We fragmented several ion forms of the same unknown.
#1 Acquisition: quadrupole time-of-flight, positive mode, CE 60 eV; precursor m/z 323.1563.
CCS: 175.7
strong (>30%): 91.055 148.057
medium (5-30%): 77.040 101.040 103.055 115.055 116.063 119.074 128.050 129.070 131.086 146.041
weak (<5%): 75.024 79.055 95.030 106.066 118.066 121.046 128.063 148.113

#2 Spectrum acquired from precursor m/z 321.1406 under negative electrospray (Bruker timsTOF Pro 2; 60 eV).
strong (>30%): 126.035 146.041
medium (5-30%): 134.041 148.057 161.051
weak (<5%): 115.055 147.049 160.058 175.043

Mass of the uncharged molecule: 322.1490 from 323.1563 as [M+H]+, 322.1479 from 321.1406 as [M-H]-.
1. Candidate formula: C20H19FN2O
2. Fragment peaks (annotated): from the [M+H]+ precursor, 148.057 C9H7FN+, 146.041 C9H5FN+
3. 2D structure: O=C(Cc1c[nH]c2ccc(F)cc12)NCC1(c2ccccc2)CC1
4. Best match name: 2-(5-fluoro-1H-indol-3-yl)-N-[(1-phenylcyclopropyl)methyl]acetamide
